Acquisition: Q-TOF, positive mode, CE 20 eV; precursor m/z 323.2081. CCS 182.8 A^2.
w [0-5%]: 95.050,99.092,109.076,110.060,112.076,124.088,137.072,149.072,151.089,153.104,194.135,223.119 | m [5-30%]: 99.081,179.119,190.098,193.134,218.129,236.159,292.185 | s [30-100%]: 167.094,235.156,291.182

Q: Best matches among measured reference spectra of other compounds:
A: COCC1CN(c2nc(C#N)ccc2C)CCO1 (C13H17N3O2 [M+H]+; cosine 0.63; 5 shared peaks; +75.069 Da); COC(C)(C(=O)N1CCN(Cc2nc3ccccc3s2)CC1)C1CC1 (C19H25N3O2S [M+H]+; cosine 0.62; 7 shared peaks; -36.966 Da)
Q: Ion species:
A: [M+H]+
Q: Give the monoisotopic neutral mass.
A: 322.2005
Q: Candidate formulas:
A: C16H26N4O3 (+1.0 ppm), C14H28F2N4S (+1.7 ppm), C16H31FO3S (+9.4 ppm); 18 CHNOPSFCl formulas within 10 ppm
Q: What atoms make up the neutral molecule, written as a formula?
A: C16H26N4O3
Q: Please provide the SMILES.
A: n1c(CN2CCN(C(=O)C(C)(OC)C3CC3)CC2)noc1CC
